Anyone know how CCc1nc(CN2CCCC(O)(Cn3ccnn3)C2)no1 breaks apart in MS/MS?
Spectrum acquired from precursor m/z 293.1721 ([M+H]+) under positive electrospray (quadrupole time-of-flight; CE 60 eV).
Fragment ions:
```
70.0656[12%];
77.0390[17%];
79.0545[19%];
80.0500[29%];
81.0575[14%];
81.0705[19%];
82.0653[32%];
84.0814[24%];
93.0580[20%];
94.0656[46%];
95.0732[17%];
96.0811[100%];
98.0607[83%];
108.0811[34%];
109.0764[11%];
110.0971[74%];
112.0769[10%];
126.0916[29%];
135.0929[23%];
151.0878[15%]
```
